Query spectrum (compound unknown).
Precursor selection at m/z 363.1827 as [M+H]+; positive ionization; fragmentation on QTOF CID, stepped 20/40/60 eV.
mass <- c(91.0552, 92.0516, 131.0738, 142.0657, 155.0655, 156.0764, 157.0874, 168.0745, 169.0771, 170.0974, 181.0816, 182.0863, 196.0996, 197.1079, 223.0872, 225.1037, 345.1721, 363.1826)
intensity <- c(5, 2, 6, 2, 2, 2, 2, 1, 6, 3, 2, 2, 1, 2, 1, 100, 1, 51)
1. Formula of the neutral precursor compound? C21H22N4O2
2. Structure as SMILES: COc1ccc(C)nc1NC(=O)c1nn(-c2ccc(C)cc2)c2c1CCC2
